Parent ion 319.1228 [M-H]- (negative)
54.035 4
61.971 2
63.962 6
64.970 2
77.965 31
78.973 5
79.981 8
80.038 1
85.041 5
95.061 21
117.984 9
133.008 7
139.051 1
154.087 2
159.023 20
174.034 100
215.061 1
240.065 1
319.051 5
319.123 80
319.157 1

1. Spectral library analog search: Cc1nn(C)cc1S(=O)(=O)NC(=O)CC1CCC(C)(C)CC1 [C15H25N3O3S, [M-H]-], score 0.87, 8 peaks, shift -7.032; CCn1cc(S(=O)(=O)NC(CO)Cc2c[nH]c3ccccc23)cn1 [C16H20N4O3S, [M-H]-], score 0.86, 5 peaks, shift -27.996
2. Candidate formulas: C12H24ClF3N2S (0.0 ppm), C15H20N4O2S (-1.9 ppm), C9H23Cl2FN6O (+2.0 ppm), C10H20F4N4OS (+2.1 ppm), C10H23F2N2O5P (-3.7 ppm); 24 CHNOPSFCl formulas within 5 ppm
3. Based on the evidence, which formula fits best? C15H20N4O2S
4. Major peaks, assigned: 174.034 C5H8N3O2S-, 95.061 C5H7N2-, 77.965 NO2S-
5. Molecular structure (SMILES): Cc1nn(C)cc1S(=O)(=O)NCC1Cc2ccccc2CN1
6. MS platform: Orbitrap ID-X, MSn scans merged into one pseudo-MS2
7. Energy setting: merged NCE 20/40/45/60
